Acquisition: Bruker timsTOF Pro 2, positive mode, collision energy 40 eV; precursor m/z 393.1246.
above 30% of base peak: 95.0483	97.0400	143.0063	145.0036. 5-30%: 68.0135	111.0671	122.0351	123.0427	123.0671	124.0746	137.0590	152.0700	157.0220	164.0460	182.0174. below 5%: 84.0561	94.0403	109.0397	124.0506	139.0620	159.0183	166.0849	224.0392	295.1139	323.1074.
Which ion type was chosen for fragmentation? [M+H]+. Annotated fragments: 157.0220 C8H7ClF+, 122.0351 C5H4N3O+, 97.0400 C4H5N2O+. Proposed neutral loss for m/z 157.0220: C9H12N6O2. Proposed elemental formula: C17H18ClFN6O2. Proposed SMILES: Cc1nc(Cn2cc(C(=O)NCC(C)(C)c3cccc(Cl)c3F)nn2)no1.
